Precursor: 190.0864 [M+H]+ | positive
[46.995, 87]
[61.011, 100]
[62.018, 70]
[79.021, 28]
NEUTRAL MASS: 189.0790
FORMULA: C11H11NO2
INSTRUMENT: Orbitrap ID-X
COLLISION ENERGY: NCE 60%
